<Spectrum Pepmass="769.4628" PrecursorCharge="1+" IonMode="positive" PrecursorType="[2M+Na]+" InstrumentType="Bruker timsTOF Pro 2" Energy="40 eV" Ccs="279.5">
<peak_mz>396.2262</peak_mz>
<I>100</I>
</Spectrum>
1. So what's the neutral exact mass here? 373.2365
2. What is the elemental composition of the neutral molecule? C21H31N3O3
